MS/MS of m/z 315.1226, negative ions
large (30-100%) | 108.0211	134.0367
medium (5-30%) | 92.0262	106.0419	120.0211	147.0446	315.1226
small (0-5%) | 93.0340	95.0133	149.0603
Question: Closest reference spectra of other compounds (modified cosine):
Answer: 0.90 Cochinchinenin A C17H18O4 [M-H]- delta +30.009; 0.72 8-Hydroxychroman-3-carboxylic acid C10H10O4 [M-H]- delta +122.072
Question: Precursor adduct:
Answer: [M-H]-
Question: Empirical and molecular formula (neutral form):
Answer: C18H20O5
Question: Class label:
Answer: Linear 1,3-diarylpropanoids / Chalcones and dihydrochalcones
Question: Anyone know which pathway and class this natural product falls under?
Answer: Shikimates and Phenylpropanoids; Flavonoids
Question: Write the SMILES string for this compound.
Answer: COc1cc(OC)c(CCC(=O)c2ccc(O)cc2)c(OC)c1
Question: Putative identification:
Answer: Loureirin B
Question: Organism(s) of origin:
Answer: Garcinia dulcis
Question: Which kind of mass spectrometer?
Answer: Orbitrap ID-X
Question: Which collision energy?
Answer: NCE 45%
